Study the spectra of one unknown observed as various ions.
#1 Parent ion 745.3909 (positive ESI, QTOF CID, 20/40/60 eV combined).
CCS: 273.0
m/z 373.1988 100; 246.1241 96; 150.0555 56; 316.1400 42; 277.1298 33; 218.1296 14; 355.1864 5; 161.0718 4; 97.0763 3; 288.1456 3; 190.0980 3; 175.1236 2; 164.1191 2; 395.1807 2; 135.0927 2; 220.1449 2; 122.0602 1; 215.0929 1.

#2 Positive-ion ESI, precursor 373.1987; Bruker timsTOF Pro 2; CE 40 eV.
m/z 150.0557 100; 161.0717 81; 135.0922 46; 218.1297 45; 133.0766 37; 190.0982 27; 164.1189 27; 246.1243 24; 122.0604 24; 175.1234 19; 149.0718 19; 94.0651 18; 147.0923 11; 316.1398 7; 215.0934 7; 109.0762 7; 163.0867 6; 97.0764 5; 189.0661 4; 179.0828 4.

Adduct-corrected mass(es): 372.1918 from 745.3909 as [2M+H]+, 372.1914 from 373.1987 as [M+H]+.
Q: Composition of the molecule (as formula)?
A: C18H24N6O3
Q: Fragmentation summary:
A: from the [M+H]+ precursor, 218.1297 C12H16N3O+, 161.0717 C9H9N2O+, 150.0557 C8H8NO2+, 135.0922 C8H11N2+, 133.0766 C8H9N2+
Q: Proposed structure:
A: CCc1nnc(CNC(=O)C2CC(=O)N(C3CC3)C2c2cnn(C)c2C)o1
